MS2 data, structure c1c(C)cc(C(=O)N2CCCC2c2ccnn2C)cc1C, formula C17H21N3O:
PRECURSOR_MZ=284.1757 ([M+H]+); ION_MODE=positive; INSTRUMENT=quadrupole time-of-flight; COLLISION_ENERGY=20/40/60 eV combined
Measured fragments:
77.0393 (8) C6H5+; 79.0549 (9); 83.0611 (5) C4H7N2+; 103.0547 (7) C8H7+; 105.0704 (38) C8H9+; 133.0655 (100) C9H9O+; 135.0922 (5) C8H11N2+; 202.1234 (5) C13H16NO+; 284.1769 (35) C17H22N3O+
